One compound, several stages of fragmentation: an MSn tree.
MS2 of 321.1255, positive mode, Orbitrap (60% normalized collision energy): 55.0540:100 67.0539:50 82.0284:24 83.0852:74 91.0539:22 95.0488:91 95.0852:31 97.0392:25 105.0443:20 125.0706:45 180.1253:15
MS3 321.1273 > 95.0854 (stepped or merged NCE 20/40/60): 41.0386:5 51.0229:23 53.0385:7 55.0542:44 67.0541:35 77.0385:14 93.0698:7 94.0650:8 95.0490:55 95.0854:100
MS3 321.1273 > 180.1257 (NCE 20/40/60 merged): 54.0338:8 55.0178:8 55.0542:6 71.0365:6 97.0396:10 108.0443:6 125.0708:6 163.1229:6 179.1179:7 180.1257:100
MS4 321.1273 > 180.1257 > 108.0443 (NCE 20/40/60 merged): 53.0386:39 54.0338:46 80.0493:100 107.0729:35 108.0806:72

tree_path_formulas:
C16H21N2O3S+ -(C6H5O2S)-> C10H16N2O+ -(C4H10N)-> C6H6NO+
Adduct	[M+H]+
Formula	C16H20N2O3S
Smiles	Cc1c(C2CCCCC2)noc1NS(=O)(=O)c1ccccc1
